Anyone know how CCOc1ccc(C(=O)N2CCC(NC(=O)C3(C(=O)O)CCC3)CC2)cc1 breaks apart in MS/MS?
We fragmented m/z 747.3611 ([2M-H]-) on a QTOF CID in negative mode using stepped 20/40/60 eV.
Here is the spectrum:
strong (>30%): 329.187 [C19H25N2O3-] 373.177 [C20H25N2O5-]
medium (5-30%): 98.061 [C5H8NO-] 152.108 [C9H14NO-] 164.071 [C9H10NO2-]
weak (<5%): 747.359
Collision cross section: 272.3
